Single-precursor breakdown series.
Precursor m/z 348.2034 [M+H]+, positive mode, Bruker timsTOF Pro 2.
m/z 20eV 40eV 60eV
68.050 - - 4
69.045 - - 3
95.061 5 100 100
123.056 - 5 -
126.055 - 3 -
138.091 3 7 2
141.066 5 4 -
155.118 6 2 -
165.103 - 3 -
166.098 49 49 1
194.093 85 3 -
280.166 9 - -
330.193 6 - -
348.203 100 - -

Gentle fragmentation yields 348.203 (C17H26N5O3+) as the main ion, while stronger fragmentation makes 95.061 (C5H7N2+) the main ion.
Q: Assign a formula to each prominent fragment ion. 194.093 C9H12N3O2+; 166.098 C8H12N3O+; 95.061 C5H7N2+. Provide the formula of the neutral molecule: C17H25N5O3. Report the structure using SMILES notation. C(C(=O)NC1CCC(=O)NC1C1CC1)N(C)C(=O)C(C)n1cccn1.
